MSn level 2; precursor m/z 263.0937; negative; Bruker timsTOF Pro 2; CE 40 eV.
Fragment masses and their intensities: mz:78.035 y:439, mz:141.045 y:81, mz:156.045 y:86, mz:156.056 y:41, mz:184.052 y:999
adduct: [M-H]-
neutral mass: 264.1011
precursor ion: C15H11N4O-
fragments: 184.052 C10H6N3O-, 156.056 C9H6N3-, 141.045 C9H5N2-, 78.035 C5H4N-
formula: C15H12N4O
rdbe: 12
groups: amide, benzene ring, pyridine, pyrazole
smiles: O=C(Nc1ccc(-c2cc[nH]n2)cc1)c1ccncc1
